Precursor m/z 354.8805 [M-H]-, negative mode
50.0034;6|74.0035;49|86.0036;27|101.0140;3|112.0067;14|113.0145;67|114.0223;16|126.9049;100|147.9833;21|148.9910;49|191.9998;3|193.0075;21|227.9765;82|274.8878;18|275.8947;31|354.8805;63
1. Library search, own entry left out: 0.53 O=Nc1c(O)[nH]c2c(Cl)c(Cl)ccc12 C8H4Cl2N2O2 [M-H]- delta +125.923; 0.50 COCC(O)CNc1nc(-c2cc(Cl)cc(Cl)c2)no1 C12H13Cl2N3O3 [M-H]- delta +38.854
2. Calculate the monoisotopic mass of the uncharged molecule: 355.8883
3. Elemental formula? C8H6ClIN2O2S
4. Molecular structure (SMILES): CS(=O)(=O)c1nc2cc(I)c(Cl)cc2[nH]1
5. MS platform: Orbitrap ID-X, MSn scans merged into one pseudo-MS2
6. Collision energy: stepped or merged NCE 20/40/45/60
